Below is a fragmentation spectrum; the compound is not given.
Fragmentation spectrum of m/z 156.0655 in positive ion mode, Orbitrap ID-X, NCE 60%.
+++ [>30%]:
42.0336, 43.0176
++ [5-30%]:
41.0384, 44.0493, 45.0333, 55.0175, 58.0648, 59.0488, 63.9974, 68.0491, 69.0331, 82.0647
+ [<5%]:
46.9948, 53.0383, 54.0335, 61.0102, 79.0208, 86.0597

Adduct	[M+H]+
Formula	C7H9NO3
Groups	carboxylic acid
Smiles	Cc1noc(C)c1CC(=O)O
